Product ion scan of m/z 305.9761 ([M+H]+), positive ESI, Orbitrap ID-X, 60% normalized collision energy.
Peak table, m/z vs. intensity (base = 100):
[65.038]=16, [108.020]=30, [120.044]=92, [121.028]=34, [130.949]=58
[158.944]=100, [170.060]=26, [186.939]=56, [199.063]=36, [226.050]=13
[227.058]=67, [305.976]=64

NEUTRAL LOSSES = Br (a bromine radical) to 227.058; BrH (hydrogen bromide) to 226.050
FORMULA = C13H8BrNO3
SMILES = Oc1ccc(-c2nc3cc(O)cc(Br)c3o2)cc1
